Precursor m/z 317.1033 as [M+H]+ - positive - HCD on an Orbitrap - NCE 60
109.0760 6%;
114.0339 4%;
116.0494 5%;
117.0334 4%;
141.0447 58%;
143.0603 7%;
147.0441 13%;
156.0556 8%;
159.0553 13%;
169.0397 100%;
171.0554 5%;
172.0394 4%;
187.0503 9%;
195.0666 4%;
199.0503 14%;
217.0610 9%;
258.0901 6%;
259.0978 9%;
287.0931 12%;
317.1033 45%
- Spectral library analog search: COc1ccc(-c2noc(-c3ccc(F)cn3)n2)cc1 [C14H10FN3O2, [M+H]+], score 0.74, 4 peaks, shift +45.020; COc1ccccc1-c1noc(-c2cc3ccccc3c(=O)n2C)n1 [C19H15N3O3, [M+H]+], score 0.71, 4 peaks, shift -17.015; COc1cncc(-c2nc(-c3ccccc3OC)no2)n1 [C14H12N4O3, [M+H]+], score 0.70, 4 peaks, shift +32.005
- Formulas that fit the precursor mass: C18H12N4O2 (0.0 ppm), C10H14ClFN8O (-0.9 ppm), C10H22ClN2O5P (+1.7 ppm), C15H16ClF3N2 (+1.9 ppm); 32 CHNOPSFCl formulas within 5 ppm
- Which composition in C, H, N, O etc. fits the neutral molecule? C18H12N4O2
- Identify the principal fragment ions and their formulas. 287.0931 C17H11N4O+, 259.0978 C16H11N4+, 195.0666 C11H7N4+
- Structural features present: benzene ring; pyrimidine
- What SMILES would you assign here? c1ccc(-c2nc3nccc(-c4ccc5c(c4)OCO5)n3n2)cc1
